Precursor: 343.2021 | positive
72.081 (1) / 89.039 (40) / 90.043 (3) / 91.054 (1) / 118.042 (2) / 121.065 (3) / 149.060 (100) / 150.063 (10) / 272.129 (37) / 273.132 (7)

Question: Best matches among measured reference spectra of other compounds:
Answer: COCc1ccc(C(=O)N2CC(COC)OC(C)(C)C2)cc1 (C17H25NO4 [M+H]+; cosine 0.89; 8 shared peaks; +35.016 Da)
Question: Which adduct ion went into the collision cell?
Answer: [M+H]+
Question: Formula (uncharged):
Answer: C20H26N2O3
Question: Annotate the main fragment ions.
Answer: 272.129 C16H18NO3+; 149.060 C9H9O2+; 89.039 C7H5+
Question: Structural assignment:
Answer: COCc1ccc(C(=O)NCC(c2ccc(C)o2)N2CCCC2)cc1
Question: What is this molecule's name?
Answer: 4-(methoxymethyl)-N-[2-(5-methylfuran-2-yl)-2-(pyrrolidin-1-yl)ethyl]benzamide
Question: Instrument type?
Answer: Bruker timsTOF Pro 2
Question: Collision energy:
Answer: 20/40/60 eV combined
Question: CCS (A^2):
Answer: 189.1
